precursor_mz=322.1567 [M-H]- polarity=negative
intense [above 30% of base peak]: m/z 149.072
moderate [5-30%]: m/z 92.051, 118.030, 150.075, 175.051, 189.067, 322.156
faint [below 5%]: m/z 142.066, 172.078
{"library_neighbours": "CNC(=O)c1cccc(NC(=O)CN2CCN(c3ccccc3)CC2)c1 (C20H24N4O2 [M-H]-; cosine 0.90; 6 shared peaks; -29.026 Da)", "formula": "C19H21N3O2", "smiles": "CNC(=O)c1cccc(NC(=O)CN2c3ccccc3CC2C)c1", "instrument": "Bruker timsTOF Pro 2", "collision_energy": "40 eV", "ccs": "185.8"}
